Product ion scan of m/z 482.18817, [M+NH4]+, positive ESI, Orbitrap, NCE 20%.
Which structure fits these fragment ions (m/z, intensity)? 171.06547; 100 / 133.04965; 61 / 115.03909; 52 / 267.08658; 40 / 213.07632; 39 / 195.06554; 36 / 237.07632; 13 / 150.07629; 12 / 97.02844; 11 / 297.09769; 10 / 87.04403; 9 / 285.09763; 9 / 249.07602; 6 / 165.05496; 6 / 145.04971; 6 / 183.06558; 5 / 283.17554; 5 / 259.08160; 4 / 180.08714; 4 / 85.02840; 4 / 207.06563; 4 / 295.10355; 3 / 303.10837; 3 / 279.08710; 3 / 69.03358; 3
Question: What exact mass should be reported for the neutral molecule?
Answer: 464.1530
Question: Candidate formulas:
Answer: C23H26ClF5O2 (+0.4 ppm), C16H26ClF5N6S (-1.1 ppm), C19H28O13 (+2.9 ppm), C13H28Cl2F2N10S (-4.5 ppm); 153 CHNOPSFCl formulas within 5 ppm
Question: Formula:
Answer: C19H28O13
Question: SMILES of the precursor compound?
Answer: COc1cc(OC2OC(COC3OCC(O)(CO)C3O)C(O)C(O)C2O)cc(OC)c1O
